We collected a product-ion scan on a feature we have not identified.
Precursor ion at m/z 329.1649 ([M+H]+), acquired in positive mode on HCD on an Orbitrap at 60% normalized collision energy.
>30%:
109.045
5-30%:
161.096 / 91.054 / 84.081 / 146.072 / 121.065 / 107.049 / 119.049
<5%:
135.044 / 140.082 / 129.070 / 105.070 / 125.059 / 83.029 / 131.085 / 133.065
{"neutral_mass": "328.1587", "precursor_ion": "C19H22FN2O2+", "fragments": "161.096 C11H13O+; 146.072 C10H10O+; 129.070 C10H9+; 121.065 C8H9O+; 119.049 C8H7O+; 109.045 C7H6F+; 107.049 C7H7O+; 91.054 C7H7+", "diagnostic_ions": "109.045 = fluorobenzyl; 91.054 = benzyl/tropylium", "formula": "C19H21FN2O2", "rdbe": "10", "groups": "methoxy; urea; benzene ring; pyrrolidine; aryl fluoride", "smiles": "COc1ccc(C2CCN(C(=O)NCc3ccc(F)cc3)C2)cc1"}
